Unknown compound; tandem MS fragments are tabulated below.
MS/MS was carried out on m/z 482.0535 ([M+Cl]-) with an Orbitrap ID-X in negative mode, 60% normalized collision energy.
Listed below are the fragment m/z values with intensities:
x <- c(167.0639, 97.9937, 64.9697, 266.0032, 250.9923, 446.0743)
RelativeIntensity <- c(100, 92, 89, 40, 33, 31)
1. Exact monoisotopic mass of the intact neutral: 447.0842
2. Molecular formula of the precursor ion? C21H22Cl2N3O2S2-
3. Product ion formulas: 64.9697 HO2S-
4. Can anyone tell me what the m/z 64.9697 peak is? HO2S-
5. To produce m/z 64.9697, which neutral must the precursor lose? C21H21Cl2N3S
6. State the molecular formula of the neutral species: C21H22ClN3O2S2
7. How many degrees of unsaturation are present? 12
8. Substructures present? sulfonamide, benzene ring, piperidine, thiazole, aryl chloride
9. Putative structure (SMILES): O=S(=O)(NCC1CCCN(c2nccs2)C1)c1cccc(-c2ccc(Cl)cc2)c1
